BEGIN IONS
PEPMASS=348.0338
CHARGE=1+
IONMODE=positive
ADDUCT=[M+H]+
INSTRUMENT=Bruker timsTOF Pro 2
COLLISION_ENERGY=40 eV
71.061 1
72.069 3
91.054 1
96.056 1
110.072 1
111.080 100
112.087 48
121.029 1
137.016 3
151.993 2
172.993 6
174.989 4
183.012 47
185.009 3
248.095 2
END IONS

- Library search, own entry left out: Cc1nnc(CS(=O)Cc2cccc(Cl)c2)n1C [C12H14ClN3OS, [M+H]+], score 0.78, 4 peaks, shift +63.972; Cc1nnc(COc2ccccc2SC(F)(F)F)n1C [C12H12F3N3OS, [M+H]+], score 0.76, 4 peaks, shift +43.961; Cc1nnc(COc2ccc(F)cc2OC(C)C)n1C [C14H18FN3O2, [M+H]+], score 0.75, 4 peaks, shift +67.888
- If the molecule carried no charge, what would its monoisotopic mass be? 347.0262
- What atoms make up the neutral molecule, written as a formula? C13H15Cl2N3O2S
- Please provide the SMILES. Cc1nnc(CS(=O)(=O)C(C)c2ccc(Cl)c(Cl)c2)n1C
- Best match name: 3-{[1-(3,4-dichlorophenyl)ethanesulfonyl]methyl}-4,5-dimethyl-4H-1,2,4-triazole
